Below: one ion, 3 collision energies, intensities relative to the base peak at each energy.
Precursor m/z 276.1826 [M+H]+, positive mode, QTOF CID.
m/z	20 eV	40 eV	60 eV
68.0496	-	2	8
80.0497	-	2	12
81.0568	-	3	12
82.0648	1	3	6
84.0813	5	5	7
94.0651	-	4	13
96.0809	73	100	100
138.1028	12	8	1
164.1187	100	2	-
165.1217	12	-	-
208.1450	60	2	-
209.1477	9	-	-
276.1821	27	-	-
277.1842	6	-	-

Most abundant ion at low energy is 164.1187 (C9H14N3+); at high energy it is 96.0809 (C6H10N+).
Fragments: 208.1450 C11H18N3O+, 164.1187 C9H14N3+, 138.1028 C7H12N3+, 96.0809 C6H10N+, 94.0651 C6H8N+, 81.0568 C5H7N+, 80.0497 C5H6N+
Formula: C14H21N5O
Smiles: CC(C)c1nc(CN2CCCC2Cn2cccn2)no1
